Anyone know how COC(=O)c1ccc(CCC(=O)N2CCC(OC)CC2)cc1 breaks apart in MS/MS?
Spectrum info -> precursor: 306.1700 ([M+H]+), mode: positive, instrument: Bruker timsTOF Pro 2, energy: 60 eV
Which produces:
Intense:
84.082, 91.055, 103.055, 121.066
Moderate:
77.040, 90.048, 115.055, 117.071, 118.043, 131.050, 147.081, 149.060
Faint:
105.070
